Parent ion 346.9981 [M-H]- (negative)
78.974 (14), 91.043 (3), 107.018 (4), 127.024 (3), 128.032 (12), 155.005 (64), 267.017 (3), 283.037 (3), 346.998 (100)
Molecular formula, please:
C12H10F2N2O4S2
Fragmentation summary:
267.017 C12H7F2NO2S-; 128.032 C6H4F2N-; 78.974 HNO2S-
Propose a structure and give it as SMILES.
NS(=O)(=O)c1cccc(S(=O)(=O)Nc2ccc(F)cc2F)c1
Which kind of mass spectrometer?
Bruker timsTOF Pro 2
Which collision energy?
20/40/60 eV combined
Collision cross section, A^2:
166.1
